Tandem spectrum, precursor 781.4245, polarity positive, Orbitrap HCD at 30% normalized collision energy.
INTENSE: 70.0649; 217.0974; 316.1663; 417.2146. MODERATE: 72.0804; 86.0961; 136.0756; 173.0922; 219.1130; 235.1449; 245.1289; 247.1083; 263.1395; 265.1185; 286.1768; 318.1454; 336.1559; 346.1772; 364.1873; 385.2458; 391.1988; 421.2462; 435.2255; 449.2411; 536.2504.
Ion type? [M+NH4]+
Formula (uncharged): C39H53N7O9
Formula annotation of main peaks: 136.0756 C8H10NO+; 86.0961 C5H12N+; 70.0649 C4H8N+
Double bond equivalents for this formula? 17
Q: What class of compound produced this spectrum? Amino acids, peptides, and analogues
Q: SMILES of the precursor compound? CCC(C)C1NC(=O)C2CCCN2C(=O)C(C(C)C)NC(=O)c2ccccc2NC(=O)C(Cc2ccc(O)cc2)NC(=O)C(C)NC(=O)C(C(C)O)NC1=O
